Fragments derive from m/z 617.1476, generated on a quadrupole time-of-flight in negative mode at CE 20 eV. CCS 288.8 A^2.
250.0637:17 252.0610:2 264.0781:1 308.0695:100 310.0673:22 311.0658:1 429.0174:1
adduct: [2M-H]-
neutral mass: 309.0768
formula: C15H16ClNO4
smiles: c1(NC(=O)CC2C=CCC2)ccc(OCC(=O)O)c(Cl)c1
